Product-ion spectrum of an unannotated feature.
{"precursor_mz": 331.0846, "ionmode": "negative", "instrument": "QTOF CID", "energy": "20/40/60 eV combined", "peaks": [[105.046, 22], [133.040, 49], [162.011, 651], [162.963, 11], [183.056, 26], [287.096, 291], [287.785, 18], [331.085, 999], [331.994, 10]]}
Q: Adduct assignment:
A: [M-H]-
Q: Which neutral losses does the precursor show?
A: CO2 (carbon dioxide) to 287.096
Q: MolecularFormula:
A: C17H17ClN2O3
Q: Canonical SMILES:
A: CC1CC(C(=O)O)CN(C(=O)c2ccc(Cl)c3cccnc23)C1
